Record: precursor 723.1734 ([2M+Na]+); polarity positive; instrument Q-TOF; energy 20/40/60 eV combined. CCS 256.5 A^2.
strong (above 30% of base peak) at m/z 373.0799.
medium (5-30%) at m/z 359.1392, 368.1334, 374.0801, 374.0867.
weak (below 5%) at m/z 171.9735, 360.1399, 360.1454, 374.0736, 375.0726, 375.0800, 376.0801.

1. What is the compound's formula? C14H17F3N2O3S
